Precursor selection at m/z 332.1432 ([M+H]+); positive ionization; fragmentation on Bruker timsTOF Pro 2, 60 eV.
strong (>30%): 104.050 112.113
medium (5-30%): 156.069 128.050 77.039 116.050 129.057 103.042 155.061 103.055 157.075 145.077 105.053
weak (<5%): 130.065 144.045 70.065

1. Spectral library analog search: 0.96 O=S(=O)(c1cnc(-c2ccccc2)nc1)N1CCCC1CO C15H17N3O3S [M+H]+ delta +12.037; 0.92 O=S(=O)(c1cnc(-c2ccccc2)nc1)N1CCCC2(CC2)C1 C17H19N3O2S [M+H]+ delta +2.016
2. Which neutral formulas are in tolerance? C17H21N3O2S (+1.4 ppm), C14H19F6NO (-3.5 ppm), C12H22ClN7S (+4.0 ppm); 51 CHNOPSFCl formulas within 10 ppm
3. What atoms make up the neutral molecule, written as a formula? C17H21N3O2S
4. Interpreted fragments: 156.069 C10H8N2+; 112.113 C7H14N+; 77.039 C6H5+
5. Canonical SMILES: CC1CCN(S(=O)(=O)c2cnc(-c3ccccc3)nc2)C(C)C1
